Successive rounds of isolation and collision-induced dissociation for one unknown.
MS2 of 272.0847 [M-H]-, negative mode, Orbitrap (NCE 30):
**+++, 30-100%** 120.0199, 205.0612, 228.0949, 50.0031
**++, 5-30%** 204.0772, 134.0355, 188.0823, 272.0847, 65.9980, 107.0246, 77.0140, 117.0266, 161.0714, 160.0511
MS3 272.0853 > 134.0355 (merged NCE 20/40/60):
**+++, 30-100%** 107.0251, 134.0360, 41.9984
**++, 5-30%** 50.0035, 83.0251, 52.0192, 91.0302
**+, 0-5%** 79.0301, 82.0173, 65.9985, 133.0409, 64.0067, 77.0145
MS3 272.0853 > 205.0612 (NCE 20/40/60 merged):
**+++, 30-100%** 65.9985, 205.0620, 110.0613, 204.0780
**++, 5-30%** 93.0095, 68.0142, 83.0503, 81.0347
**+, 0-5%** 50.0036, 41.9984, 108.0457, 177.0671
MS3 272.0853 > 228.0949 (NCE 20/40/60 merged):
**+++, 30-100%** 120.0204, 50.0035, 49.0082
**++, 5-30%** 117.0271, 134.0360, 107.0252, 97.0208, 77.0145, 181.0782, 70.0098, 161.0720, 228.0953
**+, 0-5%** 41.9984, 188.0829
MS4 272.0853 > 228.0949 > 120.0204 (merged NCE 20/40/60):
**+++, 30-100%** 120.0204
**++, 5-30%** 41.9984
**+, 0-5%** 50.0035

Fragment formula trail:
C11H12F2N3O3- -(C5H8F2O2)-> C6H4N3O-
C11H12F2N3O3- -(CH3F2N)-> C10H9N2O3-
C11H12F2N3O3- -(CO2)-> C10H12F2N3O- -(C5H10F2)-> C5H2N3O-
Formula	C11H13F2N3O3
Smiles	FC(F)n1cc(C(=O)N2CCCC(C(=O)O)C2)cn1
